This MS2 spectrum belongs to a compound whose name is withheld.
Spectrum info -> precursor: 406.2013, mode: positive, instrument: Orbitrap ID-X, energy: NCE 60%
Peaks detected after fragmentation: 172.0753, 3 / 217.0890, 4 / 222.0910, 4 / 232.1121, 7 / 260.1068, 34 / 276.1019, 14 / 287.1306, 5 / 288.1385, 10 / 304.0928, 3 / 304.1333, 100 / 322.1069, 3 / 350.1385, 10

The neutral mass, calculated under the [M+H]+ assumption, is 406.2013 - 1.0073 = 405.1940 Da.
Within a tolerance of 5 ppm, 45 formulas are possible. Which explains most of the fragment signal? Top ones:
C25H27NO4 0.0 ppm, 99%
C17H28F5NO4 +0.4 ppm, 91%
C15H25F2N7O4 +1.0 ppm, 96%
C17H31N3O6S +1.6 ppm, 95%
The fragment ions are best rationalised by C25H27NO4 (delta 0.0 ppm, RDBE 13).
Peak-by-peak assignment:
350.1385 C21H20NO4+, loss of butene (C4H8)
304.1333 C20H18NO2+, loss of C5H10O2
288.1385 C20H18NO+, loss of C5H10O3
276.1019 C18H14NO2+, loss of C7H14O2
260.1068 C18H14NO+, loss of C7H14O3
Interpreted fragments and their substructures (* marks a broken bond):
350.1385 *OC(C(=O)O)c1c(C)nc2ccccc2c1-c1ccc2c(c1)CCCO2
304.1333 *OC(*)c1c(C)nc2ccccc2c1-c1ccc2c(c1)CCCO2
288.1385 *C(*)c1c(C)nc2ccccc2c1-c1ccc2c(c1)CCCO2
260.1068 *c1nc2ccccc2c(-c2ccc3c(c2)CCCO3)c1*
ID: Cc1nc2ccccc2c(-c2ccc3c(c2)CCCO3)c1C(OC(C)(C)C)C(=O)O  FORMULA: C25H27NO4
